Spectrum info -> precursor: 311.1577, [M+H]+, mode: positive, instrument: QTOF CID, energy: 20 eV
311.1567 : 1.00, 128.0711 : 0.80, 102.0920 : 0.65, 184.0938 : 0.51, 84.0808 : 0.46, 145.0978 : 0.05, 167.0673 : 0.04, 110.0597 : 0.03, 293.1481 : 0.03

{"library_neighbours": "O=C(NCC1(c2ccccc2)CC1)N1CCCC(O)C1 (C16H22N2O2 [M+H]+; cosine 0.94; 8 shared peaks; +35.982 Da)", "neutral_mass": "310.1493", "candidate_formulas": "C13H21F3N2O3 (0.0 ppm), C19H22N2S (+0.2 ppm), C9H20F2N8S (+1.5 ppm), C16H20F2N2O2 (+3.7 ppm); 29 CHNOPSFCl formulas within 10 ppm", "formula": "C16H20F2N2O2", "diagnostic_ions": "84.0808 = tetrahydropyridinium (piperidine type)", "name": "N-{[1-(2,4-difluorophenyl)cyclopropyl]methyl}-3-hydroxypiperidine-1-carboxamide", "smiles": "O=C(NCC1(c2ccc(F)cc2F)CC1)N1CCCC(O)C1"}
